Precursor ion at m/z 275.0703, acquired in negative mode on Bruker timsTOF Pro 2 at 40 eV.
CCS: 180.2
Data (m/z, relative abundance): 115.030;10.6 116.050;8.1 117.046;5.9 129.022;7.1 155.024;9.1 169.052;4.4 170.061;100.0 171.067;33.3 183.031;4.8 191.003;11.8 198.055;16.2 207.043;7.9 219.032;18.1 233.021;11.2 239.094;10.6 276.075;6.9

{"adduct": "[M-H]-", "formula": "C13H13ClN4O", "fragments": "239.094 C13H11N4O-; 207.043 C9H8ClN4-; 198.055 C10H6N4O-; 183.031 C9H3N4O-; 169.052 C9H5N4-", "neutral_losses": "ClH (hydrogen chloride) to 239.094", "groups": "amide; benzene ring; aryl chloride", "smiles": "c1cc(NC(=O)C2CC2)cc(Cl)c1-c1n[nH]c(C)n1"}
